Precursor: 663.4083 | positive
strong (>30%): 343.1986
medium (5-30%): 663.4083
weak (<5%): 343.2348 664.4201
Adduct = [2M+Na]+
Formula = C18H28N2O3
Fragments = 343.1986 C18H28N2NaO3+
Rdbe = 6
Instrument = Bruker timsTOF Pro 2
Collision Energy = 20 eV
Ccs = 270.2
